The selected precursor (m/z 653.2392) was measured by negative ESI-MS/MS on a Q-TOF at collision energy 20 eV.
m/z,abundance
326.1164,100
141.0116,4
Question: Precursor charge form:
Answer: [2M-H]-
Question: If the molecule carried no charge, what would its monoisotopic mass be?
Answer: 327.1237
Question: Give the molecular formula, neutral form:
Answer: C16H22ClNO4
Question: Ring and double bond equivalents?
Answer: 6
Question: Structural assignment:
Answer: Cc1c(Cl)cccc1OCC(=O)N(CCC(=O)O)CC(C)C
Question: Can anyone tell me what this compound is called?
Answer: 3-[2-(3-chloro-2-methylphenoxy)-N-(2-methylpropyl)acetamido]propanoic acid
